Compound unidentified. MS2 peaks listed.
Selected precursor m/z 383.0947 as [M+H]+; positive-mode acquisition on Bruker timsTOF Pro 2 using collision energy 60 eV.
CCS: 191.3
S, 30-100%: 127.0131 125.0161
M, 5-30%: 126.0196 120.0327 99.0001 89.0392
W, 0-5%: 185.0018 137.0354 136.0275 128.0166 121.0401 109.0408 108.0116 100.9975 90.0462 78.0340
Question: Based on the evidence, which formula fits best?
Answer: C16H19ClN4O3S
Question: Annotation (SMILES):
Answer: CN(Cc1cccc(Cl)c1)C(=O)Nc1ccc(S(=O)(=O)N(C)C)cn1
